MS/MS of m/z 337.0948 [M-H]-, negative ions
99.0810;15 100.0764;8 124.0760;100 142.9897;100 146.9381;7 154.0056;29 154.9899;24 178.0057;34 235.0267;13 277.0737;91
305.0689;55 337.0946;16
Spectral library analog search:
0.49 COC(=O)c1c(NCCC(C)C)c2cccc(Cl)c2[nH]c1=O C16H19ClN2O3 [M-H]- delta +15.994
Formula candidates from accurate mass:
C10H14N10O2S (-0.3 ppm), C10H11F5N8 (-1.8 ppm), C17H22O3S2 (+3.1 ppm), C14H21ClF2N2OS (-3.1 ppm), C16H19ClN2O4 (-3.7 ppm); 39 CHNOPSFCl formulas within 5 ppm
Neutral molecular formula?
C16H19ClN2O4
Formula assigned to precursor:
C16H18ClN2O4-
Top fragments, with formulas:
305.0689 C15H14ClN2O3-; 277.0737 C14H14ClN2O2-; 178.0057 C9H5ClNO-; 154.0056 C7H5ClNO-; 124.0760 C7H10NO-
Functional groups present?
ester, amide, alcohol, methoxy, benzene ring, aryl chloride
SMILES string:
COC(=O)C1=NN(C(=O)c2cccc(Cl)c2)C(O)(C(C)(C)C)C1
Instrument:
Orbitrap ID-X
Energy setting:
NCE 30
